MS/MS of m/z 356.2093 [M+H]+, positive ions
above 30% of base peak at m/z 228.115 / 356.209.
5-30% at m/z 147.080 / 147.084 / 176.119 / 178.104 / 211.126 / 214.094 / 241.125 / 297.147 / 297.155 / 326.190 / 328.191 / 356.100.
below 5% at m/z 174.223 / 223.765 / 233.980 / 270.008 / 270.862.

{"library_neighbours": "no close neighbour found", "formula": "C19H25N5O2", "fragments": "328.191 C18H24N4O2+, 297.147 C17H19N3O2+, 228.115 C13H14N3O+, 176.119 C10H14N3+", "smiles": "CCn1ccc(C(=O)Nc2ccccc2CN2CCCC(C(N)=O)C2)n1", "name": "1-{[2-(1-ethyl-1H-pyrazole-3-amido)phenyl]methyl}piperidine-3-carboxamide", "instrument": "Bruker timsTOF Pro 2", "collision_energy": "20 eV", "ccs": "187.7"}
